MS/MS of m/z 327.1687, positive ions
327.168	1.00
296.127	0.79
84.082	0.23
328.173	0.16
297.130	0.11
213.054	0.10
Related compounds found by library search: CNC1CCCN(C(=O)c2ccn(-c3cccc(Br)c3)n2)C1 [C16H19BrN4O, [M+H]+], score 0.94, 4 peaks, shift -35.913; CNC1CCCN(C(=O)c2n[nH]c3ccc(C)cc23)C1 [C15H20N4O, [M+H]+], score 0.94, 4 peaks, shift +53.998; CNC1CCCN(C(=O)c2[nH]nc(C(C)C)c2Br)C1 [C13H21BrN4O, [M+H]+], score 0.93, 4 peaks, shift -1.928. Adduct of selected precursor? [M+H]+. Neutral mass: 326.1606. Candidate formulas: C17H21F3N2O (+2.5 ppm), C9H20F2N8O3 (-3.7 ppm), C17H24F2N2S (-4.3 ppm), C10H18F4N8 (+7.3 ppm), C14H30O4S2 (+8.8 ppm); 38 CHNOPSFCl formulas within 10 ppm. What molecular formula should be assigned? C17H21F3N2O. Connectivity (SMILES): CNC1CCCN(C(=O)C2CC2c2cccc(C(F)(F)F)c2)C1. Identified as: N-methyl-1-{2-[3-(trifluoromethyl)phenyl]cyclopropanecarbonyl}piperidin-3-amine. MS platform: Bruker timsTOF Pro 2. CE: 20 eV. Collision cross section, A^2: 184.6.
